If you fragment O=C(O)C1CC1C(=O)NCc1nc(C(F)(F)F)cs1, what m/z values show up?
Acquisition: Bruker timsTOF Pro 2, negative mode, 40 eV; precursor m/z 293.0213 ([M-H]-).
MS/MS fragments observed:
81.9765 <100>, 131.9725 <24>, 151.9790 <34>
Ion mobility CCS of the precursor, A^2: 168.4
